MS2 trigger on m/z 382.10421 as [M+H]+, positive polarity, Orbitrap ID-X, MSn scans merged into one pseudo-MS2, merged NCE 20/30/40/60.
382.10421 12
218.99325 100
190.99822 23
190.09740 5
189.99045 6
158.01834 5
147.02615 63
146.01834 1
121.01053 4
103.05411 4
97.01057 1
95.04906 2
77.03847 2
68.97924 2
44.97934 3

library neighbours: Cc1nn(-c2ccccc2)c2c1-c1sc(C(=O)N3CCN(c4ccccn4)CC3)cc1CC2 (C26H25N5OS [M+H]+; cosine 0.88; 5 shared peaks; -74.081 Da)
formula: C20H19N3OS2
precursor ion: C20H20N3OS2+
fragments: 218.99325 C11H7OS2+; 190.99822 C10H7S2+; 190.09740 C10H12N3O+; 189.99045 C10H6S2+; 121.01053 C7H5S+
smiles: O=C(c1cc2c(s1)-c1ccsc1CC2)N1CCN(c2ccccn2)CC1
